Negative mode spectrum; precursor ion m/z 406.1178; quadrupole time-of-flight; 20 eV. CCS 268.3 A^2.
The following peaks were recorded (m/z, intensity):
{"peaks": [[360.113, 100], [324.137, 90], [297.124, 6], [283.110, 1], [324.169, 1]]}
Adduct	[M+HCOO]-
Neutral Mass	361.1193
Candidate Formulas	C18H20ClN3O3 (+0.8 ppm), C13H21Cl2N7O (+3.1 ppm), C15H20FNO8 (+6.4 ppm), C14H26Cl2FNO4 (-7.5 ppm); 88 CHNOPSFCl formulas within 10 ppm
Formula	C18H20ClN3O3
Precursor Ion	C19H21ClN3O5-
Fragments	360.113 C18H19ClN3O3-, 324.137 C18H18N3O3-, 297.124 C17H17N2O3-
Name	2-(5-chloro-3-methyl-1,2-oxazol-4-yl)-N-({4-[(2-oxopyrrolidin-1-yl)methyl]phenyl}methyl)acetamide
Smiles	n1oc(Cl)c(CC(=O)NCc2ccc(CN3CCCC3=O)cc2)c1C
